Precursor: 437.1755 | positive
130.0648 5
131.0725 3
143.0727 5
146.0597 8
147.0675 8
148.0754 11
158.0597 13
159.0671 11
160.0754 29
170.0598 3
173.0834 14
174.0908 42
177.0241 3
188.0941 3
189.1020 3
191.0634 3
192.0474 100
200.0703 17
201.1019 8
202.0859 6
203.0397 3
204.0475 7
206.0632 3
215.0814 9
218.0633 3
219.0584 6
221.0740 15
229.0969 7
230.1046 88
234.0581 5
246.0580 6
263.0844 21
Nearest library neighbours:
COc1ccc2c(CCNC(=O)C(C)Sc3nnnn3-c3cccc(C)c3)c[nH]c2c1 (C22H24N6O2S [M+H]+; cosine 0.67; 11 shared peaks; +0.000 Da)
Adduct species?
[M+H]+
Formulas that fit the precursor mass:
C22H24N6O2S (+0.2 ppm), C18H30Cl2F4N2O (+2.5 ppm), C20H34FO3PS2 (+2.6 ppm), C15H28ClF3N4O5 (-4.1 ppm), C24H24F4O3 (+4.7 ppm); 102 CHNOPSFCl formulas within 5 ppm
Top-ranked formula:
C22H24N6O2S
What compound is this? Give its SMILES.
N(CCc1c[nH]c2cc(OC)ccc12)C(=O)CSc1nnnn1-c1ccccc1CC
Instrument:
Orbitrap ID-X
Energy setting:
stepped or merged NCE 20/30/60
